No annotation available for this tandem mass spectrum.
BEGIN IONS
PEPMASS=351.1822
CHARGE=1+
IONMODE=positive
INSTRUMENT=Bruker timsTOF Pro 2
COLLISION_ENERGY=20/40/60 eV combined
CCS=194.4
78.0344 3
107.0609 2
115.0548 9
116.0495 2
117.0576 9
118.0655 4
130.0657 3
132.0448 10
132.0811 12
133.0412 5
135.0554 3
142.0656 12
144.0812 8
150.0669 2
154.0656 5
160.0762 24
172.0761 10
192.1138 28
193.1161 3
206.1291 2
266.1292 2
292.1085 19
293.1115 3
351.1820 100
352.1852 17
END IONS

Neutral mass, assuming [M+H]+: 351.1822 - 1.0073 = 350.1749 Da.
Formula: C20H22N4O2, +1.8 ppm, RDBE 12 (one of 48 candidates at 10 ppm).
Fragment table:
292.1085 C17H14N3O2+, loss of C3H9N
192.1138 C10H14N3O+, loss of C10H9NO
160.0762 C10H10NO+, loss of C10H13N3O
142.0656 C10H8N+, loss of C10H15N3O2
132.0811 C9H10N+, loss of C11H13N3O2
Portions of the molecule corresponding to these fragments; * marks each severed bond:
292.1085 *C(=O)c1ccc(N2CCC3(C2)C(=O)Nc2ccccc23)nc1
Taken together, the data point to CCCNC(=O)c1ccc(N2CCC3(C2)C(=O)Nc2ccccc23)nc1 (C20H22N4O2).
